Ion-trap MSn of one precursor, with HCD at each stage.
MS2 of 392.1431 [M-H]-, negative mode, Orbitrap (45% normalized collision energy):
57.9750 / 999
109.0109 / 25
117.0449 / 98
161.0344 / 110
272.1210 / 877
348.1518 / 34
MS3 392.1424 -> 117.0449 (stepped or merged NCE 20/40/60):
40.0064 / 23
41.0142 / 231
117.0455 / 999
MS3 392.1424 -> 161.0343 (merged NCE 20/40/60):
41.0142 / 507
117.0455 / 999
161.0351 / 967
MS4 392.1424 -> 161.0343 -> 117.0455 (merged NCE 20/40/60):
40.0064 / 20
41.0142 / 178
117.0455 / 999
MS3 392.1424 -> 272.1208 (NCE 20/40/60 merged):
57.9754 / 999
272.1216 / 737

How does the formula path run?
C22H22N3O2S- -(C15H17NO2S)-> C7H5N2-
Question: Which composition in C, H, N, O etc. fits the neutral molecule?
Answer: C22H23N3O2S
Question: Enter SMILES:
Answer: Cc1cccc(NC2=NC(=S)N(c3cccc(C(=O)O)c3)C23CCCCC3)c1
